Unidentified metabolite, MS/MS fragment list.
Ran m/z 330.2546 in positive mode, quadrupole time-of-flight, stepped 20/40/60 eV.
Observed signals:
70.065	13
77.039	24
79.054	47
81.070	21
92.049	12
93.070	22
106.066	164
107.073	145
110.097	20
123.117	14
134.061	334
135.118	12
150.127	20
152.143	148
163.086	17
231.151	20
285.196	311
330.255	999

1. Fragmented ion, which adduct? [M+H]+
2. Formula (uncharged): C20H31N3O
3. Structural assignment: Cc1ccc(CC(=O)N2CCC3(CCC(N(C)C)CC3)CC2)cn1
